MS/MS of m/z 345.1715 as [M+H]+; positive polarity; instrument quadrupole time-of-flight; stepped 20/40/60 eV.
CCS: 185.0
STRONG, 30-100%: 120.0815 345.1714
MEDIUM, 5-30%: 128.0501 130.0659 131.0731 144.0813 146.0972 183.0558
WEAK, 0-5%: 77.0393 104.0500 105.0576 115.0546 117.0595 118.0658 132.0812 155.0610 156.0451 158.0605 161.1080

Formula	C21H20N4O
Smiles	O=C(c1cncnc1-c1ccccc1)N1CCCC(c2ccncc2)C1
